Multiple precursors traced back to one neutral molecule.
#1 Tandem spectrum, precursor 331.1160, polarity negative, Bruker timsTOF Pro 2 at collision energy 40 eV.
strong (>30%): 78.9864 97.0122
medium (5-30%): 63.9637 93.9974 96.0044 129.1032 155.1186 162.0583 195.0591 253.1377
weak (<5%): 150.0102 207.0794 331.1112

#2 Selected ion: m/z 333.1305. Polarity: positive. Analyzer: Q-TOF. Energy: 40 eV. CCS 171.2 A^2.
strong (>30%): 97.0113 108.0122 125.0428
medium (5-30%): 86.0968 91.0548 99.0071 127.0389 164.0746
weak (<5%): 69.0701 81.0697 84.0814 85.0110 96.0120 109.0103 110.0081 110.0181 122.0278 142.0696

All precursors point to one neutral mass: 332.1233 from 331.1160 as [M-H]-; 332.1232 from 333.1305 as [M+H]+.
- Neutral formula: C14H24N2O3S2
- Fragment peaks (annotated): from the [M-H]- precursor, 253.1377 C13H21N2OS-, 155.1186 C8H15N2O-, 97.0122 C5H5S-, 93.9974 CH4NO2S-, 78.9864 CH3O2S-
- SMILES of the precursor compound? CCC(C)C(NS(C)(=O)=O)C(=O)NC(C)Cc1cccs1
